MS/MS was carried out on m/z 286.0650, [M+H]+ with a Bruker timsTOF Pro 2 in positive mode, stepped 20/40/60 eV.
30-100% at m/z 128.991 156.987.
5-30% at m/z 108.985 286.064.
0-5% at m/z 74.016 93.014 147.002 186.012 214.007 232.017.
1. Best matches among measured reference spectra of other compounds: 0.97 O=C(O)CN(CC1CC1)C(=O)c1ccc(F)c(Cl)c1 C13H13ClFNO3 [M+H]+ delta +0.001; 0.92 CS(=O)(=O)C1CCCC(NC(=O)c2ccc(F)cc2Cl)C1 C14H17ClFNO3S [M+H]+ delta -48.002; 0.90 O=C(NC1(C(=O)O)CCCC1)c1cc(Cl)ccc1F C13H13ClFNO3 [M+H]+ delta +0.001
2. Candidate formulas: C13H13ClFNO3 (+3.2 ppm), C11H9F2N3O4 (+5.7 ppm), C16H9F2NO2 (-8.5 ppm), C14H8FN3O3 (+9.7 ppm); 41 CHNOPSFCl formulas within 10 ppm
3. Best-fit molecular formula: C13H13ClFNO3
4. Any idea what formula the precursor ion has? C13H14ClFNO3+
5. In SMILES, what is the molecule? C(C1CC1)N(CC(=O)O)C(=O)c1ccc(Cl)c(F)c1
